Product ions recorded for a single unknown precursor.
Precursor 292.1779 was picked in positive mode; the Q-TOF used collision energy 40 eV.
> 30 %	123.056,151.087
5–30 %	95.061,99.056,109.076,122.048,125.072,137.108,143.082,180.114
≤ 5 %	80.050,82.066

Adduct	[M+H]+
Formula	C14H21N5O2
Smiles	CCn1nc(C)c(C(=O)N2CC(N3CCNC3=O)C2)c1C
